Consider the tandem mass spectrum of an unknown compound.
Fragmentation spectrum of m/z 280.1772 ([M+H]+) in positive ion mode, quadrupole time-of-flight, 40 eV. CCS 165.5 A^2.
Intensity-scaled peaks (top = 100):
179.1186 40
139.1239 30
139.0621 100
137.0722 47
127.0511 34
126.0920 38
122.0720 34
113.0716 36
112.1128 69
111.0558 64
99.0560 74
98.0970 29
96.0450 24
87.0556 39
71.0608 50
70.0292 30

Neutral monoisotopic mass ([M+H]+): 280.1772 - 1.0073 = 279.1699 Da
The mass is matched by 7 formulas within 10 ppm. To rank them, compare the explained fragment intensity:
C13H21N5O2 +1.4 ppm, 100%
C8H22ClN9 +4.5 ppm, 65%
C10H22FN5O3 -2.7 ppm, 60%
C11H26N3O3P -4.5 ppm, 54%
Result: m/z 99.0560 explained (C4H7N2O+, C13H21N5O2); not explained (C8H22ClN9).
The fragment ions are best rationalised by C13H21N5O2 (delta +1.4 ppm, RDBE 6).
Can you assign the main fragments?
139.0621 C5H7N4O+, loss of C8H15NO
137.0722 C7H9N2O+, loss of C6H13N3O
112.1128 C7H14N+, loss of C6H8N4O2
111.0558 C5H7N2O+, loss of C8H15N3O
99.0560 C4H7N2O+, loss of C9H15N3O
87.0556 C3H7N2O+, loss of C10H15N3O
71.0608 C3H7N2+, loss of C10H15N3O2
Annotation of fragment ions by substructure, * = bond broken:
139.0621 *N(*)C(=O)c1cnnn1CC
111.0558 *CC1C(=O)NCCN1*
99.0560 *C1C(=O)NCCN1*
Record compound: 4-(1-ethyl-1H-1,2,3-triazole-5-carbonyl)-3-(2-methylpropyl)piperazin-2-one [C13H21N5O2] CCn1nncc1C(=O)N1CCNC(=O)C1CC(C)C
